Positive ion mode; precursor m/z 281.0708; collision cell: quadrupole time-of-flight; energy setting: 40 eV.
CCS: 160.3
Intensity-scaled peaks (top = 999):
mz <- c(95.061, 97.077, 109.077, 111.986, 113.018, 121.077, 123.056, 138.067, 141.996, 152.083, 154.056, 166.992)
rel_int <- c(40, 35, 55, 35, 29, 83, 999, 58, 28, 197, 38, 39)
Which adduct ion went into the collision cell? [M+H]+. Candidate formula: C11H12N4O3S. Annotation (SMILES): s1cc(C(=O)O)nc1CNC(=O)c1cc(C)nn1C.
